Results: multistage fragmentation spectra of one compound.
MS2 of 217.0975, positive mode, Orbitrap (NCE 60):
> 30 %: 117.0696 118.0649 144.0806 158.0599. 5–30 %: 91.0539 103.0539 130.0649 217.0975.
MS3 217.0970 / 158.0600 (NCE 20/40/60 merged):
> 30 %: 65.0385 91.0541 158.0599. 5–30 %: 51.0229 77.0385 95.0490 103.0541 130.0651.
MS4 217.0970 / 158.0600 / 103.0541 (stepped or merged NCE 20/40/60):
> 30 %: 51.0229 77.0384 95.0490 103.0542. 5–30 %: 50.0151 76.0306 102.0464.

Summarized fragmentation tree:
C12H13N2O2+, minus C2H5NO gives C10H8NO+, minus C2HNO gives C8H7+
adduct	[M+H]+
formula	C12H12N2O2
smiles	Cc1cccc(-c2nc(C(=O)O)c(C)[nH]2)c1
